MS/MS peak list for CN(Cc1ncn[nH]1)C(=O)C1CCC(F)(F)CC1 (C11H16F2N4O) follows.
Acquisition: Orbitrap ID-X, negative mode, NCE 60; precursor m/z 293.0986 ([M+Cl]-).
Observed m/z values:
30-100%: 111.0671 [C4H7N4-]; 136.0761 [C8H10NO-]; 156.0822 | 5-30%: 58.0293 [C2H4NO-]; 68.0248 [C2H2N3-]; 134.0605 [C8H8NO-] | 0-5%: 41.9980 [CNO-]; 81.0327 [C3H3N3-]; 82.0409 [C3H4N3-]; 176.0887; 257.1228 [C11H15F2N4O-]
